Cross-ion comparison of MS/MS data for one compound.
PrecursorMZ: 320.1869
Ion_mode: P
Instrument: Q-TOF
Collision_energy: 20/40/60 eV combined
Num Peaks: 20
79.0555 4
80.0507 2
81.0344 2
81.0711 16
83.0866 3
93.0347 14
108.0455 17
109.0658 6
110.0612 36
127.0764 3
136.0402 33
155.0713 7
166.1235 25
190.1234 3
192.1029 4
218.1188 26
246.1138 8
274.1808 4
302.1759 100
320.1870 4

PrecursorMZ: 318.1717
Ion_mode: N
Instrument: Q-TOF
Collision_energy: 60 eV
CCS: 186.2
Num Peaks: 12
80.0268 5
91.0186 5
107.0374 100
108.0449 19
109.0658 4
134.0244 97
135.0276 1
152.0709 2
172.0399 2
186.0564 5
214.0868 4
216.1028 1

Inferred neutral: 319.1796 from 320.1869 as [M+H]+, 319.1790 from 318.1717 as [M-H]-
Question: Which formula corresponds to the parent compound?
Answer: C18H25NO4
Question: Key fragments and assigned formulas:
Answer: from the [M-H]- precursor, 186.0564 C11H8NO2-, 134.0244 C7H4NO2-, 108.0449 C6H6NO-, 107.0374 C6H5NO-, 91.0186 C6H3O-
Question: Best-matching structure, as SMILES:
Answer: C1CCC(C(=O)O)C(C(=O)Nc2cccc(OC(C)CC)c2)C1
